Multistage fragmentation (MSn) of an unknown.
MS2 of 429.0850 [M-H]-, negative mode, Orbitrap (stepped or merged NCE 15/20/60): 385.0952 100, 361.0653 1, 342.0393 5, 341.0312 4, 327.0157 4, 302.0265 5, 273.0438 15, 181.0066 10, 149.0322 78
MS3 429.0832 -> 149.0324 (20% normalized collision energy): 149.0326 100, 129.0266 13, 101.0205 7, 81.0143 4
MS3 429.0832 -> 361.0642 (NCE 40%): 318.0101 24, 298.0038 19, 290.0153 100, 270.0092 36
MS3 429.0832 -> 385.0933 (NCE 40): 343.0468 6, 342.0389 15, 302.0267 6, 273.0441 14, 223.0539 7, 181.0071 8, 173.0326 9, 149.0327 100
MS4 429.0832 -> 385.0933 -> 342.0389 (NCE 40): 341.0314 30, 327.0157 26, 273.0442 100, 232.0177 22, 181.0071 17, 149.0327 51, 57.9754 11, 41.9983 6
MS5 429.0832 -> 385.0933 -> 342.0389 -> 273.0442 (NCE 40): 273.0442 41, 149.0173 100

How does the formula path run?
C17H16F3N4O4S- -(CO2)-> C16H16F3N4O2S-
1. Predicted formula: C17H17F3N4O4S
2. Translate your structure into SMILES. Cc1[nH]nc(C(F)(F)F)c1Cc1sc2c(c1C(=O)O)c(=O)n(C)c(=O)n2C(C)C
